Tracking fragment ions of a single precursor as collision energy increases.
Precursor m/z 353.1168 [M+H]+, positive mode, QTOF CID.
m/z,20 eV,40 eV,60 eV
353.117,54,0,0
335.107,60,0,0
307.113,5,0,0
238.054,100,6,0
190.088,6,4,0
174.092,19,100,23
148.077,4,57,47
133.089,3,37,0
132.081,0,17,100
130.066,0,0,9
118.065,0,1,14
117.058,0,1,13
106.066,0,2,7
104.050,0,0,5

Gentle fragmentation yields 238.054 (C11H12NO3S+) as the main ion, while stronger fragmentation makes 132.081 (C9H10N+) the main ion.
FORMULA: C16H20N2O5S
SMILES: CC(=O)N1CCCc2cc(S(=O)(=O)NC3CC(C(=O)O)C3)ccc21
